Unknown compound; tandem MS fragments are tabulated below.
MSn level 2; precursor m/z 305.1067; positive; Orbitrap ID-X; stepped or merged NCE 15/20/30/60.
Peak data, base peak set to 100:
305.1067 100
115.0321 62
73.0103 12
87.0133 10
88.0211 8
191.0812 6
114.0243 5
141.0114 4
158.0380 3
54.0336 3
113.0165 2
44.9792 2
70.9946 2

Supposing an [M+H]+ ion, M works out to 305.1067 - 1.0073 = 304.0994 Da.
Within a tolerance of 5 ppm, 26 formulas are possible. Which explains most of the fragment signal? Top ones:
C14H16N4O2S +0.1 ppm, 100%
C9H17ClN8S +2.9 ppm, 96%
C11H17FN4O3S -3.7 ppm, 100%
Rather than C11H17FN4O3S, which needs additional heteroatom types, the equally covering C14H16N4O2S is selected (+0.1 ppm, RDBE 9).
Peak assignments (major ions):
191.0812 C10H11N2O2+, loss of C4H6N2S
158.0380 C5H8N3OS+, loss of C9H9NO
141.0114 C5H5N2OS+, loss of C9H12N2O
115.0321 C4H7N2S+, loss of C10H10N2O2
114.0243 C4H6N2S+, loss of C10H11N2O2
Fragment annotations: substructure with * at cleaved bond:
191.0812 *C(=O)NN=Cc1ccccc1OCC
158.0380 *NC(=O)c1sc(N)nc1C
141.0114 *C(=O)c1sc(N)nc1C
115.0321 *c1sc(N)nc1C
We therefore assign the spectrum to CCOc1ccccc1C=NNC(=O)c1sc(N)nc1C, a compound of formula C14H16N4O2S.
